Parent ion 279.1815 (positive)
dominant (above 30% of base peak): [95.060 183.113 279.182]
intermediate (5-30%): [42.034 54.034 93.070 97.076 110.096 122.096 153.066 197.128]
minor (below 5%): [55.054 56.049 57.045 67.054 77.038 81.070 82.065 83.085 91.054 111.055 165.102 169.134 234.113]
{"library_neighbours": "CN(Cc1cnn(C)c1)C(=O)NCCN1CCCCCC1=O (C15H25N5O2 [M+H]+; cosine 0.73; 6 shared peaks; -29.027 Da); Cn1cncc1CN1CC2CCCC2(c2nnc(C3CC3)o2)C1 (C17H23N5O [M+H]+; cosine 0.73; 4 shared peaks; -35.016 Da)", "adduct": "[M+H]+", "neutral_mass": "278.1743", "candidate_formulas": "C14H22N4O2 (-0.2 ppm), C9H23ClN8 (+2.9 ppm), C13H26O6 (+4.6 ppm); 5 CHNOPSFCl formulas within 5 ppm", "formula": "C14H22N4O2", "fragments": "197.128 C10H17N2O2+, 183.113 C9H15N2O2+, 153.066 C7H9N2O2+, 95.060 C5H7N2+, 54.034 C3H4N+", "smiles": "Cn1ccnc1COCC(=O)NC12CCCC1NCC2", "instrument": "Orbitrap ID-X, MSn scans merged into one pseudo-MS2", "collision_energy": "NCE 20/30/40/60 merged"}
